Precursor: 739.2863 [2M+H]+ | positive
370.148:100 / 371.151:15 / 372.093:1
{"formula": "C19H17F2N5O", "instrument": "Bruker timsTOF Pro 2", "collision_energy": "20 eV", "ccs": "255.4"}
